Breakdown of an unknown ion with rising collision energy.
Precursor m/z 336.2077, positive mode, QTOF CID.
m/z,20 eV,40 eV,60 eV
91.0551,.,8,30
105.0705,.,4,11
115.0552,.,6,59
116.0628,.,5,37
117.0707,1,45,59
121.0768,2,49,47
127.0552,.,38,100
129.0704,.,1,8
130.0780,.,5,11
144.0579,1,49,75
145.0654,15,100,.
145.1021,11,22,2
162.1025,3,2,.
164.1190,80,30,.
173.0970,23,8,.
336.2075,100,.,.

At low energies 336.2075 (C21H26N3O+) dominates the spectrum; 127.0552 (C10H7+) does so at high energies.
ADDUCT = [M+H]+
FORMULA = C21H25N3O
SMILES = CCc1ccccc1C1CC1C(=O)N1CCN(c2ccccn2)CC1
